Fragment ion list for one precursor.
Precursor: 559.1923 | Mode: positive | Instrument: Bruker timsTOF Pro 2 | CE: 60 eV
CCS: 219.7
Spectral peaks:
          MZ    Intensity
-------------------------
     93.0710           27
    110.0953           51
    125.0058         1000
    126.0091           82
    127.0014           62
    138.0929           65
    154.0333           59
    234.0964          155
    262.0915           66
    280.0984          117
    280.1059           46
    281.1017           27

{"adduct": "[2M+H]+", "formula": "C14H17NO3S", "smiles": "Cc1cscc1C(=O)N1CC2CCC1C(C(=O)O)C2"}
